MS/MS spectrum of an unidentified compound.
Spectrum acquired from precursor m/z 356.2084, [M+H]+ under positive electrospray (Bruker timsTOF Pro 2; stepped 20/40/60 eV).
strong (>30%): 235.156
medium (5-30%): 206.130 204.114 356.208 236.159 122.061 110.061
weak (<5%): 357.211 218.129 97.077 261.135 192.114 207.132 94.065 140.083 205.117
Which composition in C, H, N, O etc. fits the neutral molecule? C19H25N5O2. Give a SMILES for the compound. [nH]1c(C)cc(C)c1C(=O)N1CCC(c2cc(O)nc(N3CCCC3)n2)C1.
